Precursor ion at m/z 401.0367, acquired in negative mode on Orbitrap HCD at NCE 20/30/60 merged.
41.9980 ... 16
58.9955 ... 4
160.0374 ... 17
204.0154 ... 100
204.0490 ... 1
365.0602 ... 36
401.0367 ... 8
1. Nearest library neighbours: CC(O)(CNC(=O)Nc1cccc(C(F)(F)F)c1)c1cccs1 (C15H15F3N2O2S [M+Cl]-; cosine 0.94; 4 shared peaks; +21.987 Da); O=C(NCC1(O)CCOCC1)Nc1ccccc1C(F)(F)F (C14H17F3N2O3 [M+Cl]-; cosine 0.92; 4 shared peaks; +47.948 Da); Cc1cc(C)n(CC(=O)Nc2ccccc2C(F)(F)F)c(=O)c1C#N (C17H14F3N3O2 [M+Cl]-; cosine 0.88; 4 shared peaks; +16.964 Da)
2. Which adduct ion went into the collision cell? [M+Cl]-
3. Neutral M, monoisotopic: 366.0684
4. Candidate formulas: C9H18ClF2N4O5P (+0.4 ppm), C13H13F3N2O7 (-0.5 ppm), C11H16ClFN6O3S (-1.1 ppm), C14H17F3N2O2S2 (-2.9 ppm); 84 CHNOPSFCl formulas within 5 ppm
5. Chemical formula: C14H17F3N2O2S2
6. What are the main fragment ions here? 365.0602 C14H16F3N2O2S2-; 204.0154 C7H10NO2S2-; 41.9980 CNO-
7. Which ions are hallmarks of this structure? 41.9980 = cyanate
8. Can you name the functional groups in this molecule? alcohol; urea; thioether; benzene ring; trifluoromethyl
9. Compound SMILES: O=C(NCC1(O)CSCCSC1)Nc1ccc(C(F)(F)F)cc1
